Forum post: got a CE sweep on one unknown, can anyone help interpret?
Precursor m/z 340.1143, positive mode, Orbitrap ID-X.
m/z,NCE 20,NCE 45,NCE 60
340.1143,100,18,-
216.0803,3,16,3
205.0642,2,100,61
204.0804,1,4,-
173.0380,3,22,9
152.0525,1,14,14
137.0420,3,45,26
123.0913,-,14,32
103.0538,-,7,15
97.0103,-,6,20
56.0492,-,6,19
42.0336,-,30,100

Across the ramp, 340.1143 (C15H22N3O2S2+) is the base peak at the low end and 42.0336 (C2H4N+) at the high end.
adduct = [M+H]+
fragments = 216.0803 C8H14N3O2S+; 173.0380 C6H9N2O2S+; 152.0525 C8H10NS+; 137.0420 C8H9S+; 123.0913 C7H11N2+; 97.0103 C5H5S+; 56.0492 C3H6N+; 42.0336 C2H4N+
formula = C15H21N3O2S2
smiles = CC(C)c1nc(S(=O)(=O)N2CCC(c3ccsc3)C2)cn1C
